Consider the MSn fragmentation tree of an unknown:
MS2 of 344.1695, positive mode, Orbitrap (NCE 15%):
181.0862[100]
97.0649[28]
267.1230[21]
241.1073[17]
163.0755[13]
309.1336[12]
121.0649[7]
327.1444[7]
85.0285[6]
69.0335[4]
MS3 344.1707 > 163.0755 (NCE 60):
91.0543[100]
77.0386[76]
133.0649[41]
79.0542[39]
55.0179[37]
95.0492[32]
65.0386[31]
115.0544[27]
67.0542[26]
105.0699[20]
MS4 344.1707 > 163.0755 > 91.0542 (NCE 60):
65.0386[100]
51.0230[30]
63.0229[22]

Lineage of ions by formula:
C16H26NO7+ -(C6H15NO5)-> C10H11O2+
1. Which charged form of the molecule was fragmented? [M+NH4]+
2. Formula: C16H22O7
3. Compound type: Organic acids and derivatives > Carboxylic acids and derivatives > Tricarboxylic acids and derivatives
4. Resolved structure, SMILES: CC=CC(=O)OC1C=CC(O)C(OC(C)=O)CCC(=O)OC1C
